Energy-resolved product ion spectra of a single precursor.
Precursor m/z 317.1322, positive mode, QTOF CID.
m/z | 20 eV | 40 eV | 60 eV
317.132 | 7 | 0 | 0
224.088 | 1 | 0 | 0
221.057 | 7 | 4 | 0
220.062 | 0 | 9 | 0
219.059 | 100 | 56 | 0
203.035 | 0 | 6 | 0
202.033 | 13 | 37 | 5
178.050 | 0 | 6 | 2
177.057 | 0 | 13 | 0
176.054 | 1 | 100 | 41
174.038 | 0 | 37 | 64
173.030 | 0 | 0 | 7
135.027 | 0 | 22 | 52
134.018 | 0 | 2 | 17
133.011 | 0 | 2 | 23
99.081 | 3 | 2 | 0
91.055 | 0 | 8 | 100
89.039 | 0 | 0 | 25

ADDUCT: [M+H]+
FRAGMENTS: 219.059 C11H11N2OS+, 202.033 C11H8NOS+, 176.054 C10H10NS+, 174.038 C10H8NS+, 89.039 C7H5+
FORMULA: C17H20N2O2S
SMILES: Cc1nc(-c2cccc(C(=O)NC3(C)CCOCC3)c2)cs1
